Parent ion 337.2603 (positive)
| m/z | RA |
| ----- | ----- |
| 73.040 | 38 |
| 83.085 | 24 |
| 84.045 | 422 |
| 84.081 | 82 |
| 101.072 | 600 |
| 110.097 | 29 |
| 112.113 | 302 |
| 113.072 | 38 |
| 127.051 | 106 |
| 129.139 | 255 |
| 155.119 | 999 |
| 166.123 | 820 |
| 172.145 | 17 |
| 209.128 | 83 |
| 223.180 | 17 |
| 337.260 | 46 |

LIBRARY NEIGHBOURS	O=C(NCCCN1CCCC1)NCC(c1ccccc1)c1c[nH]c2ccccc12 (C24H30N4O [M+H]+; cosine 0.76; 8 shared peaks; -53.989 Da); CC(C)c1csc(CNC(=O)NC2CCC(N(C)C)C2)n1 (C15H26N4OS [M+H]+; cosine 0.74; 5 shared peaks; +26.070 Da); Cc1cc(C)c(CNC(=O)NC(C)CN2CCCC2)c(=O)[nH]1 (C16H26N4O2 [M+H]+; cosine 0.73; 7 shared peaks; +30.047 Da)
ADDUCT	[M+H]+
NEUTRAL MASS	336.2525
FORMULA	C18H32N4O2
SMILES	O=C(NCCCN1CCCC1)NC1CC(=O)N(C2CCCCC2)C1
NAME	1-(1-cyclohexyl-5-oxopyrrolidin-3-yl)-3-[3-(pyrrolidin-1-yl)propyl]urea
INSTRUMENT	Bruker timsTOF Pro 2
COLLISION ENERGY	40 eV
CCS	181.5
